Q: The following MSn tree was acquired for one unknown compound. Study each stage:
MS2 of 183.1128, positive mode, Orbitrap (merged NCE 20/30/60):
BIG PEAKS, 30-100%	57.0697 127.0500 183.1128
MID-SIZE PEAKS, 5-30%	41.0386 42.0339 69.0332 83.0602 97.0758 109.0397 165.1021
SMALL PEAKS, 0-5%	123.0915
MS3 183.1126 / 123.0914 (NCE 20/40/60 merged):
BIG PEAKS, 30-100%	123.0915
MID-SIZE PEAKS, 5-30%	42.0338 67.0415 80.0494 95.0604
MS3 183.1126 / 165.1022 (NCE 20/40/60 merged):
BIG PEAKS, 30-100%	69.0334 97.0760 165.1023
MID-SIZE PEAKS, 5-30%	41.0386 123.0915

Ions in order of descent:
C9H15N2O2+, minus C2H4O2 gives C7H11N2+
C9H15N2O2+, minus H2O gives C9H13N2O+
Adduct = [M+H]+
Formula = C9H14N2O2
Smiles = Cc1c(C(=O)O)cnn1CC(C)C
